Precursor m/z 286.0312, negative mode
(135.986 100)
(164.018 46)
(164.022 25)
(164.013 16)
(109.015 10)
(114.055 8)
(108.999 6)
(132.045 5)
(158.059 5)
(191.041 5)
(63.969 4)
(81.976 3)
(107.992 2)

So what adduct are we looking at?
[M-H]-
Formula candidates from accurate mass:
C12H14ClNO3S (+0.6 ppm), C10H5N7O4 (-6.4 ppm), C11H11F2N3S2 (+7.8 ppm); 48 CHNOPSFCl formulas within 10 ppm
Which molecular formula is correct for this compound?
C12H14ClNO3S
Notes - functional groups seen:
carboxylic acid; amide; pyrrolidine; thiophene; aryl chloride
Any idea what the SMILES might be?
CC(C(=O)N1CCC(C(=O)O)C1)c1ccc(Cl)s1
Instrument:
Bruker timsTOF Pro 2
Collision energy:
60 eV
CCS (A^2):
169.7
